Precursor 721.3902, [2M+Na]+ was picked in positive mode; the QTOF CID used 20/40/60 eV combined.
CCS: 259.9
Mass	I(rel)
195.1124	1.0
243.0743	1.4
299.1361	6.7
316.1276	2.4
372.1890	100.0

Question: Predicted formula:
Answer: C18H27N3O4
Question: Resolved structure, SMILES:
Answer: CNC(=O)CC1(O)CCCN(C(=O)c2cccnc2OCC(C)C)C1
